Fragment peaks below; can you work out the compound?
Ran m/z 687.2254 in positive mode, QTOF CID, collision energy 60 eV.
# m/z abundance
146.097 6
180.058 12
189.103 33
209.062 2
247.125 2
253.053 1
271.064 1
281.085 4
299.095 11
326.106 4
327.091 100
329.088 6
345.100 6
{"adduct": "[2M+H]+", "formula": "C18H18ClN3O2", "smiles": "NC(=O)c1cccc(NC2CCCN(c3ccccc3Cl)C2=O)c1"}
